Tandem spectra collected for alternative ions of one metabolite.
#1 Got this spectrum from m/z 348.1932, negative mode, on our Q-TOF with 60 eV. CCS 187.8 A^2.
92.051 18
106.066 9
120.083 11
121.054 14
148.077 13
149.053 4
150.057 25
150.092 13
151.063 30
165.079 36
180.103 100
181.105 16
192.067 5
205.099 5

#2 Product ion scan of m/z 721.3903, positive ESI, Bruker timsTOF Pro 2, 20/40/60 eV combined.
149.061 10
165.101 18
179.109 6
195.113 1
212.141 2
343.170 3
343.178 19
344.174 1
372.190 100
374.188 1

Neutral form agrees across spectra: 349.2005 from 348.1932 as [M-H]-, 349.2005 from 721.3903 as [2M+Na]+.
{"formula": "C18H27N3O4", "fragments": "from the [M-H]- precursor, 180.103 C10H14NO2-; 165.079 C9H11NO2-; 151.063 C8H9NO2-; 150.057 C8H8NO2-; 92.051 C6H6N-", "smiles": "CCCc1c(C(=O)N2CCCN(C(C)=O)CC2)[nH]c(C)c1C(=O)OC"}
